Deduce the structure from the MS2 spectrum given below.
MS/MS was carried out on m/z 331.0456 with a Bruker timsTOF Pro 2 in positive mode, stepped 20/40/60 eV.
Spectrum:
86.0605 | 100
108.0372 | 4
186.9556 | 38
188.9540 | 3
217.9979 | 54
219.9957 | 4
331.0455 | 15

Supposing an [M+H]+ ion, M works out to 331.0456 - 1.0073 = 330.0383 Da.
The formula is C13H16BrFN2O2 (+1.2 ppm, RDBE 6).
Product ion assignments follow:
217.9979 C8H10BrFN+, loss of C5H7NO2
186.9556 C7H5BrF+, loss of C6H12N2O2
108.0372 C7H5F+, loss of C6H12BrN2O2
86.0605 C4H8NO+, loss of C9H9BrFNO
Thus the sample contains N-[(5-bromo-2-fluorophenyl)methyl]-N-methylmorpholine-3-carboxamide (C13H16BrFN2O2), drawn as CN(Cc1cc(Br)ccc1F)C(=O)C1COCCN1.
